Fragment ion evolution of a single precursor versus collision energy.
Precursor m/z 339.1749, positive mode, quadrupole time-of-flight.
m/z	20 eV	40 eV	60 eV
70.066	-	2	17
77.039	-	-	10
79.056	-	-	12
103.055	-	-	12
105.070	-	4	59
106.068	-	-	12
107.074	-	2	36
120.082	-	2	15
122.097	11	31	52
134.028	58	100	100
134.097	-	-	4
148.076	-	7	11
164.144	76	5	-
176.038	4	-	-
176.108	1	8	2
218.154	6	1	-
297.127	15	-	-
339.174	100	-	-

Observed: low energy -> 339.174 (C17H27N2O3S+) base peak; high energy -> 134.028 (C4H8NO2S+) base peak.
ADDUCT	[M+H]+
FORMULA	C17H26N2O3S
SMILES	O=C(CCN1CCCS1(=O)=O)N(c1cc(C)ccc1C)C(C)C
